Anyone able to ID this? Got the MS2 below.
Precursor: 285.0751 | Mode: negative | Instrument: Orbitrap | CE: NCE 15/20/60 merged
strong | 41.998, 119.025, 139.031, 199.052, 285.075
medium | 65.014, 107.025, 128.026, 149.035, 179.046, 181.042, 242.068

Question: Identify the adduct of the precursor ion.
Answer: [M-H]-
Question: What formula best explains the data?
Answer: C9H11FN6O4
Question: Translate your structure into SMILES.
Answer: [N-]=[N+]=NC1C(CO)OC(n2cc(F)c(N)nc2=O)C1O
